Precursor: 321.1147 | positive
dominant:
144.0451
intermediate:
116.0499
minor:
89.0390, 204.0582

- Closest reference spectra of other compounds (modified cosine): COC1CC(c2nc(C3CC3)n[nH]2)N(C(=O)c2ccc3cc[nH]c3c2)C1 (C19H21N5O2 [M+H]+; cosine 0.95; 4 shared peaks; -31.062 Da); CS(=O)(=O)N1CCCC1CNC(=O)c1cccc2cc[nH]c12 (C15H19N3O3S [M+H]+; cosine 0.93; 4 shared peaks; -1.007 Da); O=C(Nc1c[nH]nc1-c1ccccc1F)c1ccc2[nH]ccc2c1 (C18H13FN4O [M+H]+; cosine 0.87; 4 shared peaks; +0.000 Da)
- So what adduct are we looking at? [M+H]+
- Neutral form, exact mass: 320.1073
- Neutral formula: C18H13FN4O
- What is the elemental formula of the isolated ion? C18H14FN4O+
- Major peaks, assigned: 144.0451 C9H6NO+, 116.0499 C8H6N+
- Total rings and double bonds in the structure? 14
- Translate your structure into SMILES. Cc1c(C#N)cccc1C(=O)Nc1cn[nH]c1-c1ccccc1F
- Instrument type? Orbitrap ID-X
- Energy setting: NCE 45
